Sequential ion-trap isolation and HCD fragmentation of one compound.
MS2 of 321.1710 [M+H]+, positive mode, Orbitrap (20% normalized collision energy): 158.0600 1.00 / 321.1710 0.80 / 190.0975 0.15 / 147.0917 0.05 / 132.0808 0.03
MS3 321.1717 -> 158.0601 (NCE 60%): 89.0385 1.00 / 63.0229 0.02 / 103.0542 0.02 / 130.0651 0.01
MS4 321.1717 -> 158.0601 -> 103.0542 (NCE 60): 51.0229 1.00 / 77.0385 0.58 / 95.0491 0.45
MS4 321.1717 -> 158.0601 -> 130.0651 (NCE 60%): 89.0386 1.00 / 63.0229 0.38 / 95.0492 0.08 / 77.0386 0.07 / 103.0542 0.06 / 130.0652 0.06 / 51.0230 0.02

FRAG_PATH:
C19H21N4O+ -(C9H13N3)-> C10H8NO+ -(C2HNO)-> C8H7+
C19H21N4O+ -(C9H13N3)-> C10H8NO+ -(CO)-> C9H8N+
Neutral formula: C19H20N4O. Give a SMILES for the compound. Cn1c(C(=O)NC2CCN(c3ccccn3)C2)cc2ccccc21.
